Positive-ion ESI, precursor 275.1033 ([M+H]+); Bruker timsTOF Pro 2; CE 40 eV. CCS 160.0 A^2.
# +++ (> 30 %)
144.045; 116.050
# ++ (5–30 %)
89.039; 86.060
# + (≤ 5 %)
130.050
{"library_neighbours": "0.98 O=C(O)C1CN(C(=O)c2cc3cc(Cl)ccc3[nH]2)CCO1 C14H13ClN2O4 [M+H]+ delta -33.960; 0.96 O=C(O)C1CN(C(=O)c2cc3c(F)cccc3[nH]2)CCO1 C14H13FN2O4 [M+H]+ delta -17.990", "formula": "C14H14N2O4", "smiles": "O=C(O)C1CN(C(=O)c2cc3ccccc3[nH]2)CCO1"}
